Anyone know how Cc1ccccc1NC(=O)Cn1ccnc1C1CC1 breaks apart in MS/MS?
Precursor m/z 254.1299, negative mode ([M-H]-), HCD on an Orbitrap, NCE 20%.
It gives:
> 30 %: 254.1299 [C15H16N3O-] | 5–30 %: 107.0611 [C6H7N2-] 147.0560 [C8H7N2O-] | ≤ 5 %: 132.0450 [C8H6NO-]
